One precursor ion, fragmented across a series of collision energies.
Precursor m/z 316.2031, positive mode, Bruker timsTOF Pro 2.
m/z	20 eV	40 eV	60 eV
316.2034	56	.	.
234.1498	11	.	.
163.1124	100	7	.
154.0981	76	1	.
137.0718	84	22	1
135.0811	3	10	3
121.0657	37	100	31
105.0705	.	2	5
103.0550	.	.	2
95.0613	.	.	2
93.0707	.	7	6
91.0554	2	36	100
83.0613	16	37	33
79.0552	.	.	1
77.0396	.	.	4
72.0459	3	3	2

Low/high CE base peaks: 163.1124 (C11H15O+) / 91.0554 (C7H7+).
What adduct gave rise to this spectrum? [M+H]+. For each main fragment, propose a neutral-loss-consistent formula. 234.1498 C14H20NO2+; 163.1124 C11H15O+; 154.0981 C7H12N3O+; 137.0718 C7H9N2O+; 121.0657 C8H9O+; 91.0554 C7H7+; 83.0613 C4H7N2+. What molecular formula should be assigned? C18H25N3O2. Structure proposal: COc1ccccc1CC(C)(C)NC(=O)CCn1cc(C)cn1.
